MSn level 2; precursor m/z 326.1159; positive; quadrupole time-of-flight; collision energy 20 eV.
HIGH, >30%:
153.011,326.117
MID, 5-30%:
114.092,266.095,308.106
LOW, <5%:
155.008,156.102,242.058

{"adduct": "[M+H]+", "formula": "C16H20ClNO4", "groups": "carboxylic acid; amide; benzene ring; aryl chloride", "smiles": "Cc1ccc(C(=O)N(CCC(=O)O)CC2CCCO2)c(Cl)c1"}
